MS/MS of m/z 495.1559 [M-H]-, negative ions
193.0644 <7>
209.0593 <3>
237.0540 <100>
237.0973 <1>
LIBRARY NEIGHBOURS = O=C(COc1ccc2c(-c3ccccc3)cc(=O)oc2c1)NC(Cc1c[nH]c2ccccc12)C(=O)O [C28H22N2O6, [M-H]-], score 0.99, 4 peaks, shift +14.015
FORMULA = C29H24N2O6
SMILES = O=C(NC(Cc1c[nH]c2ccccc12)C(=O)O)C(C)Oc1ccc2c(-c3ccccc3)cc(=O)oc2c1
NAME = EiM07-19711
INSTRUMENT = Orbitrap ID-X
COLLISION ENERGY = NCE 60
